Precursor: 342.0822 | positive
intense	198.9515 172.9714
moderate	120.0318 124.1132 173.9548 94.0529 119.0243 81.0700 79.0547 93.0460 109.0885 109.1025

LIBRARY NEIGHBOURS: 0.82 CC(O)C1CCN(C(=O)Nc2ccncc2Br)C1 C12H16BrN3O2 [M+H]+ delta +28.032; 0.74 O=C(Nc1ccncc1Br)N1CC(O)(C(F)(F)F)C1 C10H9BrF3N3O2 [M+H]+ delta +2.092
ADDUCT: [M+H]+
FORMULA: C14H20BrN3O2
PRECURSOR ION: C14H21BrN3O2+
SMILES: CC1(C)CC(O)CCN(C(=O)Nc2ccncc2Br)C1
INSTRUMENT: Bruker timsTOF Pro 2
COLLISION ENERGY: 60 eV
CCS: 172.2
